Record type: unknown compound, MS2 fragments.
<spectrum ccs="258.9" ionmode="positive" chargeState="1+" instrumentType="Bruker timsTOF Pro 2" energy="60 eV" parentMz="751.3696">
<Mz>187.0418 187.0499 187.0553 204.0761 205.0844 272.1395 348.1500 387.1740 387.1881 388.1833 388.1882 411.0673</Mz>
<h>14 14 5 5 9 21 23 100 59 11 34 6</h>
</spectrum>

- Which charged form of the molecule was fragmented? [2M+Na]+
- Monoisotopic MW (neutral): 364.1899
- What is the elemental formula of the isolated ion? C42H48N8NaO4+
- Write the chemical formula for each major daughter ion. 272.1395 C15H18N3O2+; 204.0761 C10H10N3O2+; 187.0499 C10H7N2O2+
- What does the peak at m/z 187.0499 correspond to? C10H7N2O2+
- Molecular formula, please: C21H24N4O2
- How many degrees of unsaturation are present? 12
- Which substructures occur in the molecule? amide, aniline nitrogen, benzene ring
- Connectivity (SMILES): c1(-c2cccc(C(=O)NCC(Nc3ccccc3)C(C)C)c2)nnc(C)o1
- What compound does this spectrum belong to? 3-(5-methyl-1,3,4-oxadiazol-2-yl)-N-[3-methyl-2-(phenylamino)butyl]benzamide
